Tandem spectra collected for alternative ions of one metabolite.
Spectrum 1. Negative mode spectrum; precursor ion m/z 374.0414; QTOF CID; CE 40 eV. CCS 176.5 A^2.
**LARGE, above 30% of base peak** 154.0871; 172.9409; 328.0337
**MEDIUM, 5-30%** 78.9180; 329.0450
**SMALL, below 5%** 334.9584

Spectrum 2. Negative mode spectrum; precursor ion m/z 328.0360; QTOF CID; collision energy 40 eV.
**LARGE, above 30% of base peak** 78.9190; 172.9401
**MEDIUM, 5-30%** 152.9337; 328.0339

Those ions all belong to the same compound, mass 329.0432 from 374.0414 as [M+HCOO]-; 329.0433 from 328.0360 as [M-H]-.
Formula: C14H17BrFNO2
Fragments: from the [M-H]- precursor, 172.9401 C6H3BrF-; 152.9337 C6H2Br-; 78.9190 Br-
Smiles: CC1(O)CCC(NC(=O)c2ccc(Br)c(F)c2)CC1
Name: 4-bromo-3-fluoro-N-(4-hydroxy-4-methylcyclohexyl)benzamide
